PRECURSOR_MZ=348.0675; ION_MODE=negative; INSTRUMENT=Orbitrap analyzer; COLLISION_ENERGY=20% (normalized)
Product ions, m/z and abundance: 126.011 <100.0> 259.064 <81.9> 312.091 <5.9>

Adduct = [M+Cl]-
Formula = C17H16ClN3O
Smiles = N#CCCN(Cc1ccccc1)C(=O)Nc1ccc(Cl)cc1
